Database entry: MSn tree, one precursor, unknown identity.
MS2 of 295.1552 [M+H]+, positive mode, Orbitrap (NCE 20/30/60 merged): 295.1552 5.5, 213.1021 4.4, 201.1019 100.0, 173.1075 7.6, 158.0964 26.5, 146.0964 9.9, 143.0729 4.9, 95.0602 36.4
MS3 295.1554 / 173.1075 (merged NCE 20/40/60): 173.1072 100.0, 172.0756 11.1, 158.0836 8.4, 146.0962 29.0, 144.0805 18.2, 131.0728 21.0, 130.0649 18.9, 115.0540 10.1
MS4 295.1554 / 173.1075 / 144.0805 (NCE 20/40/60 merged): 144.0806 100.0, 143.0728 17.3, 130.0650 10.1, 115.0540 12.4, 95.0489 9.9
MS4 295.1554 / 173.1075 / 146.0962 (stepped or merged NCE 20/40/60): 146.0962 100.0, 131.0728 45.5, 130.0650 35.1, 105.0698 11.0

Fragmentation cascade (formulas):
C17H19N4O+, minus C6H6N2O gives C11H13N2+, minus CH3N gives C10H10N+
C17H19N4O+, minus C6H6N2O gives C11H13N2+, minus CHN gives C10H12N+
- Predicted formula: C17H18N4O
- Name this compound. alosetron
- Assigned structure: Cc1[nH]cnc1CN1CCc2c(c3ccccc3n2C)C1=O
